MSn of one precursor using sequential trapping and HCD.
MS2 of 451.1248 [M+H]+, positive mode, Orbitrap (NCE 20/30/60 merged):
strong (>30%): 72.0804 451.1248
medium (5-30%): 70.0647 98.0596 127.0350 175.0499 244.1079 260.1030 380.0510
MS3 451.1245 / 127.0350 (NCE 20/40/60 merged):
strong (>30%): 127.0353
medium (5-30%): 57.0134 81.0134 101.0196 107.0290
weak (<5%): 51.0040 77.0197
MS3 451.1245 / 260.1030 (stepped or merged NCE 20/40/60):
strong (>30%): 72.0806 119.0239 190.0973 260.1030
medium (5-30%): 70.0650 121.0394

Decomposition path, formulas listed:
C20H21F2N4O4S+, minus C13H16N4O4S gives C7H5F2+
- What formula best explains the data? C20H20F2N4O4S
- Give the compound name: N-[(2,5-DIFLUOROPHENYL)METHYL]-2-METHYL-5-[4-(PYRROLIDINE-1-CARBONYL)-1H-PYRAZOL-5-YL]FURAN-3-SULFONAMIDE
- Any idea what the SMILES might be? Cc1oc(-c2[nH]ncc2C(=O)N2CCCC2)cc1S(=O)(=O)NCc1cc(F)ccc1F
